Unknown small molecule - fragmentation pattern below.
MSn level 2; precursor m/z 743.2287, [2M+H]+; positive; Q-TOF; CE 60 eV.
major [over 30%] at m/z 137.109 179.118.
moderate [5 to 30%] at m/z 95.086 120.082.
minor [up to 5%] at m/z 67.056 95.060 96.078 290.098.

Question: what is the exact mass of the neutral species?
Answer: 371.1115
Question: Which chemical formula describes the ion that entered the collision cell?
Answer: C32H39F4N6O6S2+
Question: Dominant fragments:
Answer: 179.118 C10H15N2O+; 95.086 C7H11+
Question: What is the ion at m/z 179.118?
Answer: C10H15N2O+
Question: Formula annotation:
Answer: C16H19F2N3O3S
Question: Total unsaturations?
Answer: 8
Question: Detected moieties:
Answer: sulfonamide, benzene ring, aryl fluoride
Question: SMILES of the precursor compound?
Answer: Cc1nc(C2(NS(=O)(=O)c3c(F)cccc3F)CCCCCC2)no1
